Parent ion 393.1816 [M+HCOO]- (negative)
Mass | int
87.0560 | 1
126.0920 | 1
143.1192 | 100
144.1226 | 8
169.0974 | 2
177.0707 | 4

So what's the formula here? C14H28N4O4S
SMILES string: CC(NC(=O)NC1CCN(S(C)(=O)=O)CC1)C(=O)NC(C)CC
Which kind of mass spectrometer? Bruker timsTOF Pro 2
Which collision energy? 40 eV
Collision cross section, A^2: 190.8
